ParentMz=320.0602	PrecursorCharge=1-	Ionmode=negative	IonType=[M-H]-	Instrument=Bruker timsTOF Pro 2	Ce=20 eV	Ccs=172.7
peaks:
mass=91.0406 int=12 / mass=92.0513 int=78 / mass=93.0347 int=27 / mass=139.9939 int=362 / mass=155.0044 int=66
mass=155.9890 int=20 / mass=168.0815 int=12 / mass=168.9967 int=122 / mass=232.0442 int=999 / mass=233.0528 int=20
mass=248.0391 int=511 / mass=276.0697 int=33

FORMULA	C15H15NO5S
SMILES	CCOc1ccc(S(=O)(=O)Nc2ccccc2)cc1C(=O)O
NAME	2-ethoxy-5-(phenylsulfamoyl)benzoic acid
